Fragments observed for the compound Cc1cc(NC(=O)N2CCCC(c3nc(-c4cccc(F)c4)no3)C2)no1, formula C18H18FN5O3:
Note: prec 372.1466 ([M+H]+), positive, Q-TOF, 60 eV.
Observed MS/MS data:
30-100%: 84.0815 [C5H10N+] / 95.0300 [C6H4F+] / 125.0351 [C5H5N2O2+] / 149.0518 [C8H6FN2+] / 163.0310 [C8H4FN2O+]
5-30%: 69.9930 / 75.0234 [C6H3+] / 83.0257 / 135.0367 [C7H4FN2+] / 137.0514 [C7H6FN2+]
0-5%: 69.0453 [C3H5N2+] / 74.0160 / 82.0660 [C5H8N+] / 97.0405 / 122.0418 / 123.0360 / 162.0710 / 163.0661 [C9H8FN2+] / 174.0587 [C10H7FN2+] / 175.0664 [C10H8FN2+]
